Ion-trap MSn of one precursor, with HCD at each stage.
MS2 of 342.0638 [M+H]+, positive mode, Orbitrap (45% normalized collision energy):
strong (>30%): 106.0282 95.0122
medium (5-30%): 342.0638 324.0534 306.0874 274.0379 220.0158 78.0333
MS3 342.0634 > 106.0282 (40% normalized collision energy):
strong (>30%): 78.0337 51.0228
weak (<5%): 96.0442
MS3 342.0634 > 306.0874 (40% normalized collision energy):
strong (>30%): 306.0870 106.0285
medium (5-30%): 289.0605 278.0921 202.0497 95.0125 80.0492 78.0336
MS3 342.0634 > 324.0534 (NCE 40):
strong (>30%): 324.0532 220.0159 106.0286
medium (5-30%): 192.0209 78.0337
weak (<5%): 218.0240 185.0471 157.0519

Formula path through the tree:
C17H13ClN3O3+ -(C11H9ClN2O2)-> C6H4NO+
C17H13ClN3O3+ -(ClH)-> C17H12N3O3+
C17H13ClN3O3+ -(H2O)-> C17H11ClN3O2+
Empirical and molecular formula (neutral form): C17H12ClN3O3
Output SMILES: O=C(Nc1ccc(NC(=O)c2ccco2)c(Cl)c1)c1cccnc1
